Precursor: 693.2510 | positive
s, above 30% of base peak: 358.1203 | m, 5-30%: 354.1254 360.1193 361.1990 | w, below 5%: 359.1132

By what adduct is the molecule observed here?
[2M+Na]+
From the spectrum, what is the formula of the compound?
C16H21N3O3S
Instrument:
Bruker timsTOF Pro 2
Collision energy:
60 eV
CCS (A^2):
255.9
